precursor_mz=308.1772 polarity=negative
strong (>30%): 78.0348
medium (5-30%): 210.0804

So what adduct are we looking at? [M-H]-. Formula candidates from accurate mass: C19H23N3O (+1.2 ppm), C9H21F2N9O (+2.5 ppm), C11H27N5O3S (+3.3 ppm), C18H28ClNO (-4.7 ppm), C14H23F4N3 (+5.4 ppm); 16 CHNOPSFCl formulas within 10 ppm. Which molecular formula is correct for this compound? C19H23N3O. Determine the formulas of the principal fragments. 210.0804 C13H10N2O-, 78.0348 C5H4N-. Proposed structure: CC1CCCCN1Cc1ccc(NC(=O)c2ccncc2)cc1. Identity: N-{4-[(2-methylpiperidin-1-yl)methyl]phenyl}pyridine-4-carboxamide. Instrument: Bruker timsTOF Pro 2. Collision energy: 60 eV. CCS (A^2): 186.7.
